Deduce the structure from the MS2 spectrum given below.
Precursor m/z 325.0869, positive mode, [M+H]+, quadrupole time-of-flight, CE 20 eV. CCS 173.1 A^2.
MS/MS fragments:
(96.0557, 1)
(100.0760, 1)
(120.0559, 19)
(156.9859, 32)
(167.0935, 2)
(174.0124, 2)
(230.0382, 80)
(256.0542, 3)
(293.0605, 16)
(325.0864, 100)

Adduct [M+H]+ -> M = 325.0869 - 1.0073 = 324.0796 Da
For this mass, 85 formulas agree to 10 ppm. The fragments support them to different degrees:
C9H11F3N6O4 +0.7 ppm, 100%
C14H14ClFN4O2 +2.1 ppm, 100%
C10H16N2O10 -2.7 ppm, 100%
Fragment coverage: C14H14ClFN4O2 equals C10H16N2O10. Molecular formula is C14H14ClFN4O2 (+2.1 ppm, RDBE 9).
What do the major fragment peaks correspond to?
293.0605 C13H11ClFN4O+, loss of methanol (CH4O)
256.0542 C12H12ClFNO2+, loss of C2H3N3
230.0382 C10H10ClFNO2+, loss of C4H5N3
156.9859 C7H3ClFO+, loss of C7H12N4O
120.0559 C6H6N3+, loss of C8H9ClFNO2
Possible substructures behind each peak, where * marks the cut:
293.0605 *C1CC(c2ncn[nH]2)N(C(=O)c2cc(F)cc(Cl)c2)C1
256.0542 *C1CC(OC)CN1C(=O)c1cc(F)cc(Cl)c1
230.0382 *C(CN(*)C(=O)c1cc(F)cc(Cl)c1)OC
156.9859 *C(=O)c1cc(F)cc(Cl)c1
Candidate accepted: COC1CC(c2ncn[nH]2)N(C(=O)c2cc(F)cc(Cl)c2)C1, C14H14ClFN4O2.
Other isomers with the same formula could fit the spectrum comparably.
